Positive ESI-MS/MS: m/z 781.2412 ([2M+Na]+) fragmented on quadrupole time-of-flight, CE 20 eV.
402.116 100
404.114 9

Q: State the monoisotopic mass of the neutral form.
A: 379.1254
Q: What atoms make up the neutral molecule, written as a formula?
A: C19H22FNO4S
